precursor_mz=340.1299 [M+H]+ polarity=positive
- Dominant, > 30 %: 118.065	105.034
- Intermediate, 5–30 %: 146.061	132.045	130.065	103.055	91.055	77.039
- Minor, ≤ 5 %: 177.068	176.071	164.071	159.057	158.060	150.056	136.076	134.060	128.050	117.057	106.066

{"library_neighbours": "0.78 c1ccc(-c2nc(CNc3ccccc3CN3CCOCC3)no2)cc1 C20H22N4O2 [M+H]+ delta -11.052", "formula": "C18H17N3O4", "diagnostic_ions": "105.034 = benzoyl, 77.039 = phenyl", "rdbe": "12", "smiles": "O=C(OCc1nnc(-c2ccccc2)o1)c1ccccc1NCCO", "instrument": "Bruker timsTOF Pro 2", "collision_energy": "40 eV", "ccs": "178.0"}
